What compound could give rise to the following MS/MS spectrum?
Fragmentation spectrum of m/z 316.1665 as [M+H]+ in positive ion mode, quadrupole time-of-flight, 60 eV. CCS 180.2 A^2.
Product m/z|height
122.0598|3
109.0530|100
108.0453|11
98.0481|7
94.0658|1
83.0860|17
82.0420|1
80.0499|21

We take [M+H]+, so the intact neutral weighs 316.1665 - 1.0073 = 315.1592 Da.
10 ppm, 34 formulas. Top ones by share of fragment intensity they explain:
C14H22FN3O4 -0.7 ppm, 100%
C17H21N3O3 +3.0 ppm, 100%
C15H18FN7 -4.9 ppm, 100%
Candidates C17H21N3O3 and C15H18FN7 explain the spectrum equally; C17H21N3O3 is correct (+3.0 ppm, RDBE 9).
Fragment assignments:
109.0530 C6H7NO+, loss of C11H15N2O2
108.0453 C6H6NO+, loss of C11H16N2O2
98.0481 C4H6N2O+, loss of C13H16NO2
83.0860 C6H11+, loss of C11H11N3O3
80.0499 C5H6N+, loss of C12H16N2O3
Substructures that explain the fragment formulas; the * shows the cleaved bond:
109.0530 *Nc1ccc(O*)cc1
108.0453 *Nc1ccc(O*)cc1
98.0481 *Cc1nnc(C)o1
83.0860 *C1CCCCC1
Hit: N-{4-[(5-methyl-1,3,4-oxadiazol-2-yl)methoxy]phenyl}cyclohexanecarboxamide, C17H21N3O3, Cc1nnc(COc2ccc(NC(=O)C3CCCCC3)cc2)o1
Be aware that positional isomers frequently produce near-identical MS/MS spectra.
